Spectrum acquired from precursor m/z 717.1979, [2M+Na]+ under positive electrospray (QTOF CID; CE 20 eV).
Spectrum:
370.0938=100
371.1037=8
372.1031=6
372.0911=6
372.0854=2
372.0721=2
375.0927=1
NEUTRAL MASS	347.1052
FORMULA	C15H17N5O3S
RDBE	10
